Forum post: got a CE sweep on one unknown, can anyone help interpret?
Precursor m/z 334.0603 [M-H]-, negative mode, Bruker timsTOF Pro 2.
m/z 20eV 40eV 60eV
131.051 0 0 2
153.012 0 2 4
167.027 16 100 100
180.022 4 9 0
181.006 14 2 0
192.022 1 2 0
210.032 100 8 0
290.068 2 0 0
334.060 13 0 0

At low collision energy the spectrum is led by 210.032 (C10H9ClNO2-); at high energy, 167.027 (C9H8ClO-) takes over.
FRAGMENTS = 210.032 C10H9ClNO2-; 181.006 C9H6ClO2-; 167.027 C9H8ClO-
FORMULA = C15H14ClN3O4
SMILES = Clc1ccc2c(c1)CC(C(=O)Nc1ccn(CC(=O)O)n1)CO2
